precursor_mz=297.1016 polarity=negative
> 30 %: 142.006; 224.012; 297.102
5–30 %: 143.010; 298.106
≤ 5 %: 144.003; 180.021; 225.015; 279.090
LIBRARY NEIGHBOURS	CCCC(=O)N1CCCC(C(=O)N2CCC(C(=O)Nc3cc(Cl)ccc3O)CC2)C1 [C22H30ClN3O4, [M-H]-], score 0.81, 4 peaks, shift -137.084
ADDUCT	[M-H]-
CANDIDATE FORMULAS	C14H19ClN2O3 (+1.5 ppm), C10H17F3N4OS (+4.6 ppm), C13H16F2N4S (+8.4 ppm); 38 CHNOPSFCl formulas within 10 ppm
FORMULA	C14H19ClN2O3
FRAGMENTS	224.012 C10H7ClNO3-; 142.006 C6H5ClNO-
NEUTRAL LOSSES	C4H11N (diethylamine) to 224.012
NAME	N'-(3-chloro-2-hydroxyphenyl)-N,N-diethylbutanediamide
SMILES	CCN(CC)C(=O)CCC(=O)Nc1cccc(Cl)c1O
INSTRUMENT	Bruker timsTOF Pro 2
COLLISION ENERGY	20 eV
CCS	168.1
